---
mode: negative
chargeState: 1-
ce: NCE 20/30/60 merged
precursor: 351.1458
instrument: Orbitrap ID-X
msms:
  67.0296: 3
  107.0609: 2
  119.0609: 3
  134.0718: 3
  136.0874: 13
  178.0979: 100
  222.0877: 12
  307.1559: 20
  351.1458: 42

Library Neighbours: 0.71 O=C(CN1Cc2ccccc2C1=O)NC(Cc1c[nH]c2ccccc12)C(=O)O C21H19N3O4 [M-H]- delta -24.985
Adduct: [M-H]-
Formula: C19H20N4O3
Smiles: CC1Cn2nc(C(=O)O)cc2CN1C(=O)CCc1c[nH]c2ccccc12
